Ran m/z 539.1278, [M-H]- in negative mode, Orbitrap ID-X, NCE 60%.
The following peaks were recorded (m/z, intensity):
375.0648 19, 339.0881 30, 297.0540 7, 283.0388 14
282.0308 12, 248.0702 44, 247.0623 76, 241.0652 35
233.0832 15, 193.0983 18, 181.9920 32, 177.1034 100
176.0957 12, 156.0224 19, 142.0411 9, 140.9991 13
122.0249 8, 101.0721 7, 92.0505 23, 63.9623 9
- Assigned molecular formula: C25H25ClN6O4S
- Which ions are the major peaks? 247.0623 C14H7N4O-, 241.0652 C10H13N2O3S-, 233.0832 C14H9N4-, 181.9920 C7H4NO3S-, 177.1034 C10H13N2O-, 156.0224 C7H7ClNO-, 142.0411 C8H4N3-, 92.0505 C6H6N-
- Proposed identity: Pilaralisib
- Can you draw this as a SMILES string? COc1ccc(Cl)c(Nc2nc3ccccc3nc2NS(=O)(=O)c2cccc(NC(=O)C(C)(C)N)c2)c1
